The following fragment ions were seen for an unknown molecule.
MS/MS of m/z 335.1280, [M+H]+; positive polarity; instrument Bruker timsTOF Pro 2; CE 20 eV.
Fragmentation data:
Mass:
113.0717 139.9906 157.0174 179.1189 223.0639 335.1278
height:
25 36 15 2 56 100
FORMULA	C16H19ClN4O2
SMILES	CCn1cc(OC2CCCC2NC(=O)c2ccncc2Cl)cn1
NAME	3-chloro-N-[(1S,2R)-2-[(1-ethyl-1H-pyrazol-4-yl)oxy]cyclopentyl]pyridine-4-carboxamide
